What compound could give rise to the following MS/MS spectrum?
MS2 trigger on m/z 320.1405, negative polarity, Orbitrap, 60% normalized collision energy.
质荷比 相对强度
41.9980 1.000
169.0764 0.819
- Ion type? [M-H]-
- Which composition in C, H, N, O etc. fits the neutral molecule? C19H19N3O2
- Give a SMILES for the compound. CC(NC(=O)OCc1ccccc1)c1ncc(-c2ccccc2)[nH]1
